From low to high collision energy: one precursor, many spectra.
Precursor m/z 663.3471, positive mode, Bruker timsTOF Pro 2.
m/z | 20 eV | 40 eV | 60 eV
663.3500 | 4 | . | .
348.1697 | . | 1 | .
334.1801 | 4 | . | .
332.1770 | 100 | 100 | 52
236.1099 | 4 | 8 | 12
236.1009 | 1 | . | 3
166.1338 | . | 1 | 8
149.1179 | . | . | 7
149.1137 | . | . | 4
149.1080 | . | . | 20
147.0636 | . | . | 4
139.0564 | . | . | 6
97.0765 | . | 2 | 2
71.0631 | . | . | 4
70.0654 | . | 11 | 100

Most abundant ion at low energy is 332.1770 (C18H23FN3O2+); at high energy it is 70.0654 (C4H8N+).
{"adduct": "[2M+H]+", "fragments": "332.1770 C18H23FN3O2+; 70.0654 C4H8N+", "formula": "C18H22FN3O2", "smiles": "COc1ccc(CC(=O)N2CCCC2c2c(C)n[nH]c2C)cc1F", "name": "1-[2-(3,5-dimethyl-1H-pyrazol-4-yl)pyrrolidin-1-yl]-2-(3-fluoro-4-methoxyphenyl)ethan-1-one"}
